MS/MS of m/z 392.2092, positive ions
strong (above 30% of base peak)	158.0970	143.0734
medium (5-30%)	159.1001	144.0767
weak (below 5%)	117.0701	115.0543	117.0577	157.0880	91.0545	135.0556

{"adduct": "[M+H]+", "formula": "C22H25N5O2", "fragments": "158.0970 C11H12N+; 143.0734 C10H9N+; 117.0577 C8H7N+; 115.0543 C9H7+", "smiles": "CC(C(=O)N1CCN(c2ncccc2C(N)=O)CC1)c1cn(C)c2ccccc12", "name": "2-{4-[2-(1-methyl-1H-indol-3-yl)propanoyl]piperazin-1-yl}pyridine-3-carboxamide", "instrument": "Bruker timsTOF Pro 2", "collision_energy": "60 eV", "ccs": "191.4"}
